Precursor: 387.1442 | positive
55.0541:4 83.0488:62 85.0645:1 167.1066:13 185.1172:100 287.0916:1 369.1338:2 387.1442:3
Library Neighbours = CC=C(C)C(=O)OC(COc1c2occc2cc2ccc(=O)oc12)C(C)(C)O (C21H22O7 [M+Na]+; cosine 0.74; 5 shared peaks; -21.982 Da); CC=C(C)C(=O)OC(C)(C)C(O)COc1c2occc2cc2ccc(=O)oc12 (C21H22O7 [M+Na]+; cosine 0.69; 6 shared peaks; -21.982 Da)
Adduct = [M+H]+
Formula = C21H22O7
Fragments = 185.1172 C10H17O3+; 167.1066 C10H15O2+; 83.0488 C5H7O+; 55.0541 C4H7+
Class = Furanocoumarins
Smiles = CC=C(C)C(=O)OC(COc1c2ccoc2cc2oc(=O)ccc12)C(C)(C)O
Name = Ostruthol
Main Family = Apiaceae
Instrument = Orbitrap ID-X
Collision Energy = NCE 20
